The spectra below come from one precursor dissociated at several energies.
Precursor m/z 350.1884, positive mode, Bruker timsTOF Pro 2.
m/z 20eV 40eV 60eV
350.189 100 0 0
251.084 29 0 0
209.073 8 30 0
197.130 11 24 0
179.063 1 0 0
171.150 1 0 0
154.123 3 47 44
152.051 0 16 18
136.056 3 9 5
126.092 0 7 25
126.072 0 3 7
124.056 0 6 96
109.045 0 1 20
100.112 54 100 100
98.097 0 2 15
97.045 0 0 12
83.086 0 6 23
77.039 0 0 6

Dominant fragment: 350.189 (C18H25FN3O3+) at low energy, 100.112 (C6H14N+) at high energy.
Adduct	[M+H]+
Fragments	251.084 C12H12FN2O3+; 209.073 C10H10FN2O2+; 154.123 C9H16NO+; 152.051 C8H7FNO+; 126.092 C7H12NO+; 124.056 C7H7FN+; 109.045 C7H6F+; 100.112 C6H14N+
Formula	C18H24FN3O3
Smiles	Cc1ccc(NC(=O)C(=O)NCCC(=O)N2CCCCC2C)cc1F
